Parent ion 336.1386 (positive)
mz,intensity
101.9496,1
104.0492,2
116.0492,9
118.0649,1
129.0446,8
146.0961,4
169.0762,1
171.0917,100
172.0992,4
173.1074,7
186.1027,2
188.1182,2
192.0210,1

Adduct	[M]+
Formula	C19H17FN4O
Fragments	171.0917 C11H11N2+; 129.0446 C8H5N2+; 116.0492 C8H6N+
Smiles	N#Cc1ccc(C(=O)NN=Cc2ccc(N3CCCC3)cc2)c(F)c1
Name	4-cyano-2-fluoro-N'-(4-(1-pyrrolidinyl)benzylidene)benzohydrazide
Instrument	Orbitrap ID-X
Collision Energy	60% (normalized)
